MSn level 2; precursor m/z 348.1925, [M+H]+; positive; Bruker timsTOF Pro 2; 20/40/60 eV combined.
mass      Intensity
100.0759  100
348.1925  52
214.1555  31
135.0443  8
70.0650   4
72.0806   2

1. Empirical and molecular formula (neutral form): C18H25N3O4
2. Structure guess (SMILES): Cc1ccc(C(=O)N2CCN(C(=O)CN3CCOCC3)CC2)c(O)c1
